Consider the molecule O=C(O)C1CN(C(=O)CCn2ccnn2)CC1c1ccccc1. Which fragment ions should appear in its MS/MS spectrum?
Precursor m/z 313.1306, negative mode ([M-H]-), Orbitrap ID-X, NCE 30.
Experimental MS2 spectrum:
Big peaks: 68.0249 [C2H2N3-]	117.0706 [C9H9-]	244.0974 [C14H14NO3-]
Mid-size peaks: 70.0294 [C3H4NO-]	139.0621 [C5H7N4O-]	190.0869 [C11H12NO2-]
Small peaks: 41.9981 [CNO-]	111.0560
